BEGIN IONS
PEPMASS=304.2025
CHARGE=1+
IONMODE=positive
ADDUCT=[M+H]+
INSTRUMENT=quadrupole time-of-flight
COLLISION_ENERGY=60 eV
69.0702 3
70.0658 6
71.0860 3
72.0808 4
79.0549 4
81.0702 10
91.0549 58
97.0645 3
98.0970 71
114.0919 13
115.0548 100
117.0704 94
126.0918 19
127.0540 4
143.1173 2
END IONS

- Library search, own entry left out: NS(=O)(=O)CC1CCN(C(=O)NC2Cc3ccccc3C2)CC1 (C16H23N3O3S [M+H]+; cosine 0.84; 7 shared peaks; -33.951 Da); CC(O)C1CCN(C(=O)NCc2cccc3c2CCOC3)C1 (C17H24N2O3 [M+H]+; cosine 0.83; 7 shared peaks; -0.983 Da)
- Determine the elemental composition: C17H25N3O2
- Annotate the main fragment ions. 117.0704 C9H9+, 115.0548 C9H7+, 98.0970 C6H12N+
- Can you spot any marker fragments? 91.0549 = benzyl/tropylium
- Propose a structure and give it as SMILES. CC1CCC(C(N)=O)CN1C(=O)CCC(N)c1ccccc1
